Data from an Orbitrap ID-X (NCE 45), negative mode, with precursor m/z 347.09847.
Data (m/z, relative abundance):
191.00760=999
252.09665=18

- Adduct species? [M-H]-
- Possible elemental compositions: C16H17FN4O2S (+0.3 ppm), C10H17ClN8O4 (-1.1 ppm), C18H21ClN2OS (-1.6 ppm), C19H22ClO2P (+3.3 ppm), C11H12N10O4 (+4.2 ppm); 48 CHNOPSFCl formulas within 5 ppm
- Which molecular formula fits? C16H17FN4O2S
- Deduce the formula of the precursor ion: C16H16FN4O2S-
- What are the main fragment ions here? 191.00760 C9H4FN2S-
- Predicted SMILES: C(CCN(C)C)N(C(=O)c1ccno1)c1nc2ccc(F)cc2s1
